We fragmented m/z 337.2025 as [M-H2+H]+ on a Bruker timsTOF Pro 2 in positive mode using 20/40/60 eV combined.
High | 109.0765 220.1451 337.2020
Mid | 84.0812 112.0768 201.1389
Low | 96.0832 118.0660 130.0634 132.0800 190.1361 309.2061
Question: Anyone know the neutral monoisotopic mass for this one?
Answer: 338.2107
Question: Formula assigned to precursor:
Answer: C20H25N4O+
Question: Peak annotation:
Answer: 220.1451 C12H18N3O+; 201.1389 C13H17N2+; 112.0768 C6H10NO+; 109.0765 C6H9N2+; 84.0812 C5H10N+
Question: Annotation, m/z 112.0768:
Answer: C6H10NO+
Question: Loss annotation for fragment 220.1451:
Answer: C8H7N
Question: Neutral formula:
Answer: C20H26N4O
Question: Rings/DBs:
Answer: 10
Question: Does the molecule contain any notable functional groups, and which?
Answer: amide, aniline nitrogen, benzene ring, pyrrolidine, pyrazole
Question: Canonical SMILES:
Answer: Cc1n[nH]c(C)c1CC(=O)N1CCCC1CN1CCc2ccccc21
